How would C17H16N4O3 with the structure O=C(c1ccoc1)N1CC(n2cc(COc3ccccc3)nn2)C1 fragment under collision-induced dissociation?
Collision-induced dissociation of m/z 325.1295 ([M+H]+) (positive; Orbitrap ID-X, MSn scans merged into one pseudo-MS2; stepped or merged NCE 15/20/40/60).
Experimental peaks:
mz,intensity
67.018,6
95.013,100
131.049,6
150.055,6
203.082,2
325.131,9
